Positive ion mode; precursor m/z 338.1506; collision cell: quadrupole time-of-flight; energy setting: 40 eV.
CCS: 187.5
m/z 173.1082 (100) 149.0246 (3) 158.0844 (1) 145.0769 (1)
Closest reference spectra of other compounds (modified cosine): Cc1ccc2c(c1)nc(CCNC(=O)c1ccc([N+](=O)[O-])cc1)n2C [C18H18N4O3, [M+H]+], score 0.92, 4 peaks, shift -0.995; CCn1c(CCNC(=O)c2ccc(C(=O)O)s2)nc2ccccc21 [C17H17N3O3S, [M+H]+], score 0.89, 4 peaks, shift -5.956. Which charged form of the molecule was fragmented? [M+H]+. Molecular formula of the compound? C19H19N3O3. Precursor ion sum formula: C19H20N3O3+. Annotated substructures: carboxylic acid, amide, benzene ring, imidazole. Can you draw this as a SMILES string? Cc1ccc2c(c1)nc(CCNC(=O)c1ccc(C(=O)O)cc1)n2C.
